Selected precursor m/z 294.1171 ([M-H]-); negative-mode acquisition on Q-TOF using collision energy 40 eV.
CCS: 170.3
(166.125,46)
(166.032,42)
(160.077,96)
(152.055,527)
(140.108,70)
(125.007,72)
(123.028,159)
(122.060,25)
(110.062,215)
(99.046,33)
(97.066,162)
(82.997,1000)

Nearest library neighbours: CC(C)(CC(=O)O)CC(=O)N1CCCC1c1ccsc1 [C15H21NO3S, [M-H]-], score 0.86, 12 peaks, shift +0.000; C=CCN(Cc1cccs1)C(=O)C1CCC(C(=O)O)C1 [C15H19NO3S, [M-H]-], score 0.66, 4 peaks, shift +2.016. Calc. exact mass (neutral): 295.1242. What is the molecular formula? C15H21NO3S. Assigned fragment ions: 152.055 C8H10NS-; 110.062 C6H8NO-; 82.997 C4H3S-. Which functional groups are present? carboxylic acid, amide, pyrrolidine, thiophene. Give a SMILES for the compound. CC(C)(CC(=O)O)CC(=O)N1CCCC1c1cccs1.
